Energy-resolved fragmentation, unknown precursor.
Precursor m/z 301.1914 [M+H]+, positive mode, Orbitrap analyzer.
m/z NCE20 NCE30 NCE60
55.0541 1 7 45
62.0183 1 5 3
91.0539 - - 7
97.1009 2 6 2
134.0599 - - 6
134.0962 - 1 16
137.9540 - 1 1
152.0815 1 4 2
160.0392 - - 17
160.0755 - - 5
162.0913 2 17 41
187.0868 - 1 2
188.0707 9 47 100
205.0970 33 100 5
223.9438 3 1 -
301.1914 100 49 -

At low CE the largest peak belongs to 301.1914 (C18H25N2O2+); by high CE, 188.0707 (C11H10NO2+) is largest.
{"fragments": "205.0970 C11H13N2O2+, 188.0707 C11H10NO2+, 162.0913 C10H12NO+, 160.0392 C9H6NO2+, 134.0962 C9H12N+, 55.0541 C4H7+", "formula": "C18H24N2O2", "name": "N-CYCLOHEPTYL-1-ETHYL-2-OXO-2,3-DIHYDRO-1H-INDOLE-5-CARBOXAMIDE", "smiles": "CCN1C(=O)Cc2cc(C(=O)NC3CCCCCC3)ccc21"}
